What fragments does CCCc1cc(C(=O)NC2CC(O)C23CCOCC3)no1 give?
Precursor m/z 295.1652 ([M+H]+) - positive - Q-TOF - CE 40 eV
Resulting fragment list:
# 5-30%
77.039 [C6H5+]	91.055 [C7H7+]	93.070 [C7H9+]	95.086 [C7H11+]	105.071 [C8H9+]	123.082 [C8H11O+]	156.067 [C7H10NO3+]
# >30%
138.056 [C7H8NO2+]
